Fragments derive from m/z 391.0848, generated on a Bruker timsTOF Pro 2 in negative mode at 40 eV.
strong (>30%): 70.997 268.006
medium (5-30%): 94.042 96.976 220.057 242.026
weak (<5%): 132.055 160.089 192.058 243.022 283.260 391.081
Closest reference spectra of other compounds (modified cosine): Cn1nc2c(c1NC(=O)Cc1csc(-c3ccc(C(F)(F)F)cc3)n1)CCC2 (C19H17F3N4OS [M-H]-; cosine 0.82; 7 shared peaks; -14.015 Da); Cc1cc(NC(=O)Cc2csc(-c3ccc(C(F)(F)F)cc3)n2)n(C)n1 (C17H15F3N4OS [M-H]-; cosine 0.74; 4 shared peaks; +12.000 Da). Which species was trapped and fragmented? [M-H]-. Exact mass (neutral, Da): 392.0919. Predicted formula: C18H15F3N4OS. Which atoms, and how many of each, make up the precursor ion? C18H14F3N4OS-. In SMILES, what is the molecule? O=C(Cc1csc(-c2ccc(C(F)(F)F)cc2)n1)Nc1cc2n(n1)CCC2.
